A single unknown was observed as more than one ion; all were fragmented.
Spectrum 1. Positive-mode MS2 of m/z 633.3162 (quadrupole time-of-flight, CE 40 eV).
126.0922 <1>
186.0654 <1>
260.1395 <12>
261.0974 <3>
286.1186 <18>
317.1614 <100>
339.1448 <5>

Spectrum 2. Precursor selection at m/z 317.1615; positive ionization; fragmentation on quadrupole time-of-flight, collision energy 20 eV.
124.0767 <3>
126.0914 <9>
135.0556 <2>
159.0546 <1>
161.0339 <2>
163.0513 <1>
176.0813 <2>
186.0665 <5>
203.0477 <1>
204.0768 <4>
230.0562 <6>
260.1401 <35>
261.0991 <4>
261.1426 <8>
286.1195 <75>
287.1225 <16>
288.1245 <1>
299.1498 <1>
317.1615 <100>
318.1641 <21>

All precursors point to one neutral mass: 316.1545 from 633.3162 as [2M+H]+; 316.1542 from 317.1615 as [M+H]+.
- From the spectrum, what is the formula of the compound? C16H20N4O3
- Which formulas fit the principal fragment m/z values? from the [M+H]+ precursor, 286.1195 C15H16N3O3+; 260.1401 C14H18N3O2+; 230.0562 C11H8N3O3+; 186.0665 C10H8N3O+; 126.0914 C7H12NO+
- Structure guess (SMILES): CCC(C)c1cc(C(=O)Nc2cccc(NC(=O)NC)c2)on1
